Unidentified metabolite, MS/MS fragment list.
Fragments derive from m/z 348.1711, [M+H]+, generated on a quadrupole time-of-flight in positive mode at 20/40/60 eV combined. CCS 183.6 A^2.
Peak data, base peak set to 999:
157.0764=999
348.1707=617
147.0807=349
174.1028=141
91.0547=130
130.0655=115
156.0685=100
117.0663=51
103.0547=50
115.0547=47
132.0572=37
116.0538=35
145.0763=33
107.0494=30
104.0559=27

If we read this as [M+H]+, the neutral should be 348.1711 - 1.0073 = 347.1638 Da.
Note: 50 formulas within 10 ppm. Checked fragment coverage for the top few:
C14H21N9S -0.7 ppm, 75%
C21H21N3O2 +1.3 ppm, 97%
C18H22FN3O3 -2.0 ppm, 97%
C9H24F2N7O3P -2.3 ppm, 76%
C14H18FN9O +5.7 ppm, 95%
Tied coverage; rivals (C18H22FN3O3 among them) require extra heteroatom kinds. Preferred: C21H21N3O2, +1.3 ppm, RDBE 13.
Interpretation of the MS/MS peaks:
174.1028 C10H12N3+, loss of C11H10O2
157.0764 C10H9N2+, loss of C11H13NO2
156.0685 C10H8N2+, loss of C11H14NO2
147.0807 C10H11O+, loss of C11H11N3O
130.0655 C9H8N+, loss of C12H14N2O2
103.0547 C8H7+, loss of C13H15N3O2
91.0547 C7H7+, loss of C14H15N3O2; benzyl/tropylium
Likely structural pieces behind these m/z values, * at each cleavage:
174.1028 *NCc1nccn1-c1ccccc1
157.0764 *Cc1nccn1-c1ccccc1
156.0685 *Cc1nccn1-c1ccccc1
147.0807 *C1CCc2ccc(OC)cc21
Conclusion: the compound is COc1ccc2c(c1)C(C(=O)NCc1nccn1-c1ccccc1)CC2, formula C21H21N3O2.
